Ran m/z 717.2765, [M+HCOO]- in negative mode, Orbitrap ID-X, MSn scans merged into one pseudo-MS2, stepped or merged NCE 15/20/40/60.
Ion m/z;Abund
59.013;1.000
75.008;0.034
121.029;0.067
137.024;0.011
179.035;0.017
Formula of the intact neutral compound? C35H44O13
Structural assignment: CC(=O)OC1C2(O)CC(C)C(OC(=O)c3ccccc3)C2C(OC(=O)CO)C2(OC(C)=O)CC3C(=O)C(C)(C)CC3C1(C)C2OC(C)=O
